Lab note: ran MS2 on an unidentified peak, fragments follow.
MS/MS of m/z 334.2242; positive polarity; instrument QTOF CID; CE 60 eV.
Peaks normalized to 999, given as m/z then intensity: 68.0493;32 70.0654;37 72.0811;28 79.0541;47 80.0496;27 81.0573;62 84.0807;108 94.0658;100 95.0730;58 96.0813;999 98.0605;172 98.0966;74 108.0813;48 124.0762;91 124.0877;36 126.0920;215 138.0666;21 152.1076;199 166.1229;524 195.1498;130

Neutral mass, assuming [M+H]+: 334.2242 - 1.0073 = 333.2169 Da.
Taking C17H27N5O2 from the 12 candidates at 10 ppm (+1.3 ppm error, RDBE 7).
Going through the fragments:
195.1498 C11H19N2O+, loss of C6H9N3O
166.1229 C10H16NO+, loss of C7H12N4O
152.1076 C9H14NO+, loss of C8H14N4O
126.0920 C7H12NO+, loss of C10H16N4O
124.0762 C7H10NO+, loss of C10H18N4O
98.0605 C5H8NO+, loss of C12H20N4O
96.0813 C6H10N+, loss of C11H18N4O2
94.0658 C6H8N+, loss of C11H20N4O2
84.0807 C5H10N+, loss of C12H18N4O2; tetrahydropyridinium (piperidine type)
Cleavage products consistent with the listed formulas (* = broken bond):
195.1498 *CN1CCC(C(=O)N2CCCC2)CC1
166.1229 *CCC(CC*)C(=O)N1CCCC1
98.0605 *C(=O)N1CCCC1
96.0813 *CN1CCC(*)CC1
We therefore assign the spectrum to Cc1cc(NC(=O)CN2CCC(C(=O)N3CCCC3)CC2)n(C)n1, a compound of formula C17H27N5O2.
